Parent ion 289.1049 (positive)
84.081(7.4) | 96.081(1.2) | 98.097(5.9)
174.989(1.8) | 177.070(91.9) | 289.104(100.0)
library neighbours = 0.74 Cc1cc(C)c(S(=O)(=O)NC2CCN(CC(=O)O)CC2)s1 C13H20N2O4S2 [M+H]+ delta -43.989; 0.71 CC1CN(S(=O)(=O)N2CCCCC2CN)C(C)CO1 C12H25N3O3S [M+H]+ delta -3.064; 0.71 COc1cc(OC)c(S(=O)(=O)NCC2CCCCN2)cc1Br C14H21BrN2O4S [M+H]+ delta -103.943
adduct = [M+H]+
formula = C12H20N2O2S2
fragments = 177.070 C6H13N2O2S+, 98.097 C6H12N+, 84.081 C5H10N+
smiles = Cc1cc(S(=O)(=O)NCC2CCCCN2)sc1C
instrument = Bruker timsTOF Pro 2
collision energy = 20 eV
ccs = 167.3
